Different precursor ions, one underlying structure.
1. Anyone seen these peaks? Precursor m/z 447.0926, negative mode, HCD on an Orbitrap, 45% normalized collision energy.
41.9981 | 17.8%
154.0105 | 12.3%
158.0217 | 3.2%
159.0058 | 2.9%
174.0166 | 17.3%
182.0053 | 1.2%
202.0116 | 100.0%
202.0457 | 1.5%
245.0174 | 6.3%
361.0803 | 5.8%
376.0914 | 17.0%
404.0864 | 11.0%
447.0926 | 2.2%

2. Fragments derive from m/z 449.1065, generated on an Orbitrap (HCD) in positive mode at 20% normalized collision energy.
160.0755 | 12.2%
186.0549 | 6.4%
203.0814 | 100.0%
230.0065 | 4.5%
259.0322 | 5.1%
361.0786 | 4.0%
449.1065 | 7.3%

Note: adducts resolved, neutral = 448.0999 from 447.0926 as [M-H]-; 448.0992 from 449.1065 as [M+H]+.
Formula: C20H15F3N4O5
Fragments: from the [M+H]+ precursor, 259.0322 C10H6F3N2O3+, 230.0065 C9H3F3NO3+, 203.0814 C11H11N2O2+, 186.0549 C11H8NO2+, 160.0755 C10H10NO+
Smiles: CC1(c2ccc(CNC(=O)c3cc4c(C(F)(F)F)cc(=O)[nH]c4o3)cc2)NC(=O)NC1=O
